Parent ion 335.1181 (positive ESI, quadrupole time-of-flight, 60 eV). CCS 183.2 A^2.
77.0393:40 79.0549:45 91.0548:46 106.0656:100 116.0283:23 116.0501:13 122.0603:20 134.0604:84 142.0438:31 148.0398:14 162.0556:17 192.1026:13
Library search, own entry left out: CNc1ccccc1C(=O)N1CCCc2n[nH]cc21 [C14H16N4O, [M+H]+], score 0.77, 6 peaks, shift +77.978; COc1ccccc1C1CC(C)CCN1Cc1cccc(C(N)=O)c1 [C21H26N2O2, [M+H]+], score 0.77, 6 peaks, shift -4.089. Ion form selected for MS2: [M+H]+. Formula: C15H18N4O3S. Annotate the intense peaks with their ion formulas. 134.0604 C8H8NO+, 106.0656 C7H8N+, 91.0548 C7H7+. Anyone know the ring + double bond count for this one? 9. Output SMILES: CC(Sc1nncn1C)C(=O)Nc1ccc2c(c1)OCCCO2.
